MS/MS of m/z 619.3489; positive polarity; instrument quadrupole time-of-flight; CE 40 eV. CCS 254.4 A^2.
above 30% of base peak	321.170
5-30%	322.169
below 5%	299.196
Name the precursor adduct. [2M+Na]+
Formula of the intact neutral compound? C17H22N4O
